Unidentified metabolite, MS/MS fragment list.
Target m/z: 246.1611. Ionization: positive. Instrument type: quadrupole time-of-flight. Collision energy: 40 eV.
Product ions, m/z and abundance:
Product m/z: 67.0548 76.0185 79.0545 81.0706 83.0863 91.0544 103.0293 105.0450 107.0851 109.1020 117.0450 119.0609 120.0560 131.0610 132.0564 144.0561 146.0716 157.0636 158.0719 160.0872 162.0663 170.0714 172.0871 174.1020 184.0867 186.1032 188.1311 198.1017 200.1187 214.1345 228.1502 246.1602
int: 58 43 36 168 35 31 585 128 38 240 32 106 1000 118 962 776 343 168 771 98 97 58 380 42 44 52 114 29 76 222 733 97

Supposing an [M+H]+ ion, M works out to 246.1611 - 1.0073 = 245.1538 Da.
Q: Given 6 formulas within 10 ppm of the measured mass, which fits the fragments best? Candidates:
C11H20FN3O2 -0.5 ppm, 23%
C12H24NO2P -2.6 ppm, 21%
C13H24ClNO -3.3 ppm, 19%
C14H19N3O +4.1 ppm, 98%
Formula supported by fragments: C14H19N3O, +4.1 ppm, RDBE 7.
Formulas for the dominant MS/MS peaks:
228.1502 C14H18N3+, loss of water (H2O)
172.0871 C10H10N3+, loss of C4H10O
158.0719 C9H8N3+, loss of C5H12O
144.0561 C8H6N3+, loss of C6H14O
132.0564 C7H6N3+, loss of C7H14O
120.0560 C6H6N3+, loss of C8H14O
103.0293 C6H3N2+, loss of C8H17NO
Candidate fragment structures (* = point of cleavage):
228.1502 *CC1CCC(C)(C)CN1c1ccc(C#N)cn1
172.0871 *N(CC(*)(C)C)c1ccc(C#N)cn1
132.0564 *CN(*)c1ccc(C#N)cn1
120.0560 *N(*)c1ccc(C#N)cn1
Annotation: c1(C#N)ccc(N2CC(C)(C)CCC2CO)nc1, C14H19N3O
